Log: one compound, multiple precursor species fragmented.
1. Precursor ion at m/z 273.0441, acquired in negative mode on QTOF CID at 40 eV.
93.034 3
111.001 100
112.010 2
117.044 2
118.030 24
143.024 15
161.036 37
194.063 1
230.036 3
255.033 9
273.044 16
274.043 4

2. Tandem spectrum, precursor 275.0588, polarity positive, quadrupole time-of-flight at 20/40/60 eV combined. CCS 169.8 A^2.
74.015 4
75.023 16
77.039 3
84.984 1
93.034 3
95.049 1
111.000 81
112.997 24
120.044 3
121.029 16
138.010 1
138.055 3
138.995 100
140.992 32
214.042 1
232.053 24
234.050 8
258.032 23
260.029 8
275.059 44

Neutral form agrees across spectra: 274.0514 from 273.0441 as [M-H]-, 274.0515 from 275.0588 as [M+H]+.
Deduce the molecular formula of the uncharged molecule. C14H11ClN2O2
Formula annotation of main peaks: from the [M-H]- precursor, 255.033 C14H8ClN2O-, 161.036 C8H5N2O2-, 143.024 C8H3N2O-, 118.030 C7H4NO-, 111.001 C6H4Cl-
Give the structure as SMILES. NC(=O)c1ccc(NC(=O)c2ccc(Cl)cc2)cc1
Which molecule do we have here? 4-(4-chlorobenzamido)benzamide
